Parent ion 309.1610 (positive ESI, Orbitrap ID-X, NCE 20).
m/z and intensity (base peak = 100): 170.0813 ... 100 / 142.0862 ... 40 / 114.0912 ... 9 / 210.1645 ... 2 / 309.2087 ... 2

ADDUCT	[M+H]+
FORMULA	C16H21FN2O3
GROUPS	amide, lactam, alcohol, benzene ring, aryl fluoride
SMILES	Cc1ccc(CNC(=O)CN2CCCCC(O)C2=O)cc1F
NAME	N-[(3-fluoro-4-methylphenyl)methyl]-2-(3-hydroxy-2-oxoazepan-1-yl)acetamide
